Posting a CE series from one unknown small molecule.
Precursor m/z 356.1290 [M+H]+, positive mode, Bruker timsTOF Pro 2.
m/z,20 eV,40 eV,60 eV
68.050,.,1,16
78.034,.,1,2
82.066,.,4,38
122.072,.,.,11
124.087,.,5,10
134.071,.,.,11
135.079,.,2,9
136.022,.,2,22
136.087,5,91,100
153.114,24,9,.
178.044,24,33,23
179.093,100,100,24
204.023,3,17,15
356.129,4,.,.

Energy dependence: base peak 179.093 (C8H11N4O+) at low CE -> 136.087 (C7H10N3+) at high CE.
Fragments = 204.023 C9H6N3OS+; 179.093 C8H11N4O+; 178.044 C8H8N3S+; 153.114 C7H13N4+; 136.087 C7H10N3+; 134.071 C7H8N3+; 124.087 C6H10N3+; 122.072 C6H8N3+
Formula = C16H17N7OS
Smiles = c1sc(NC(=O)NCc2nnc(C3CC3)n2C)nc1-c1cccnc1
